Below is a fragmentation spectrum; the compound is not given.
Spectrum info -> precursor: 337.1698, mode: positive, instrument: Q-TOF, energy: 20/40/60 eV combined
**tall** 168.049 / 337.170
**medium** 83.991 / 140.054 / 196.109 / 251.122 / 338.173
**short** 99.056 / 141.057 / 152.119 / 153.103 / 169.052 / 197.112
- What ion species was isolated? [M+H]+
- Formula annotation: C16H24N4O2S
- Name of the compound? 1-[1-(2-tert-butyl-1,3-thiazole-5-carbonyl)piperidin-3-yl]imidazolidin-2-one
- Structure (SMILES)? CC(C)(C)c1ncc(C(=O)N2CCCC(N3CCNC3=O)C2)s1
